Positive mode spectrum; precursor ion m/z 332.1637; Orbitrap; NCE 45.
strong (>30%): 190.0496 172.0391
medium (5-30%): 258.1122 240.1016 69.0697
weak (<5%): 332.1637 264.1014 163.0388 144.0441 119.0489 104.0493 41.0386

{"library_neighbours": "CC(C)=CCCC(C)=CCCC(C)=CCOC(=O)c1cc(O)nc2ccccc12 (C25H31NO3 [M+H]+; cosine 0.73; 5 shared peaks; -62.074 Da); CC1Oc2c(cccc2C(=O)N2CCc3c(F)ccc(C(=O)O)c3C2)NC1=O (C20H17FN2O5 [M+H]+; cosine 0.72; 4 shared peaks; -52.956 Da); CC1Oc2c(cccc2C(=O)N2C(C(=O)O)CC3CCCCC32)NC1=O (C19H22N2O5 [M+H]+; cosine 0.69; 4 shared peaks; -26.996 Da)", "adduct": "[M+H]+", "formula": "C22H21NO2", "precursor_ion": "C22H22NO2+", "smiles": "Cc1ccc(C(=O)c2cn(CC3CCC3)c3ccccc3c2=O)cc1"}
